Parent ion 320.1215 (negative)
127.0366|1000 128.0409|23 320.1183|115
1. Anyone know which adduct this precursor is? [M-H]-
2. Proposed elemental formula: C16H17F2N3O2
3. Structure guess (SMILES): Cn1ccnc1C1OCCC1NC(=O)Cc1ccc(F)c(F)c1
4. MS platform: Bruker timsTOF Pro 2
5. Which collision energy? 20 eV
6. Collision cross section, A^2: 174.3
